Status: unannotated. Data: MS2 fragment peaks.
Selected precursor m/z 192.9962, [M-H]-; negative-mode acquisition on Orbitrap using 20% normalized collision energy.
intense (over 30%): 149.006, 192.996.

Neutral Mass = 194.0038
Precursor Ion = C9H5O3S-
Fragments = 149.006 C8H5OS-
Neutral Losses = CO2 (carbon dioxide) to 149.006
Formula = C9H6O3S
Rdbe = 7
Groups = carboxylic acid, phenol, benzene ring, thiophene
Smiles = O=C(O)c1cc(O)c2sccc2c1
